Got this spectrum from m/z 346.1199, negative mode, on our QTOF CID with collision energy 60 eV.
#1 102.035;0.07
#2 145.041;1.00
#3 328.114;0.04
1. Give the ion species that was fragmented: [M-H]-
2. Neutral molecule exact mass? 347.1270
3. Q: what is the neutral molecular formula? C20H17N3O3
4. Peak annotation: 145.041 C8H5N2O-
5. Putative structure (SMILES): Cc1c(C(C)NC(=O)c2nc3ccccc3c(=O)[nH]2)oc2ccccc12
6. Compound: N-[1-(3-methyl-1-benzofuran-2-yl)ethyl]-4-oxo-3,4-dihydroquinazoline-2-carboxamide
